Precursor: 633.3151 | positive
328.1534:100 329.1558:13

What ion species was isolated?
[2M+Na]+
What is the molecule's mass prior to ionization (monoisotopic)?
305.1627
Neutral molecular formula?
C17H23NO4
Instrument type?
Bruker timsTOF Pro 2
CE:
stepped 20/40/60 eV
Collision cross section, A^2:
245.6
